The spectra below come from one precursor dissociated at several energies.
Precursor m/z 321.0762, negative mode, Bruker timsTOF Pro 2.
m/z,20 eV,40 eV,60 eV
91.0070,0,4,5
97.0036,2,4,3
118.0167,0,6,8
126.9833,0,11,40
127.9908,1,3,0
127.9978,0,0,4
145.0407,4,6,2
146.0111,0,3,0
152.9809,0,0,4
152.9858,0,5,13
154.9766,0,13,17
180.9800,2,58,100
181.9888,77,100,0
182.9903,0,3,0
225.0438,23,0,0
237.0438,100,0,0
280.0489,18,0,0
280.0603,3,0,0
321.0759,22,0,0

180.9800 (C7H2ClN2O2-) becomes the base peak at high energy, while 237.0438 (C11H10ClN2O2-) holds that role at low energy.
Which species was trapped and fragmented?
[M-H]-
Which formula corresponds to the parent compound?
C14H15ClN4O3
Report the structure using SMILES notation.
Cc1noc(CNC(=O)c2cnc(OCC3CC3)c(Cl)c2)n1
